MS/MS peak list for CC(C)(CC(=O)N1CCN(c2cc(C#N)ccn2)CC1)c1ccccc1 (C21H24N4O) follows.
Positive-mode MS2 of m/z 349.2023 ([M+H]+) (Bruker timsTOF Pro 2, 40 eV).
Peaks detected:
strong (> 30 %): 91.055,119.086,146.072 | medium (5–30 %): 189.114 | weak (≤ 5 %): 172.088
